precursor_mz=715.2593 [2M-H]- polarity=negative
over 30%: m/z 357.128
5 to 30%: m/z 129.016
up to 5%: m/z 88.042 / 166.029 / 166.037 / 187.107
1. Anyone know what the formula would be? C16H20F2N2O5
2. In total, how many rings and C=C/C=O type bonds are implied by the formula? 7
3. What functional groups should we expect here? carboxylic acid, amide, tertiary amine, benzene ring, morpholine, aryl fluoride
4. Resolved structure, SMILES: CN(CC(=O)O)CC1CN(C(=O)COc2ccc(F)cc2F)CCO1
5. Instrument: Bruker timsTOF Pro 2
6. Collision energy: stepped 20/40/60 eV
7. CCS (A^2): 247.9
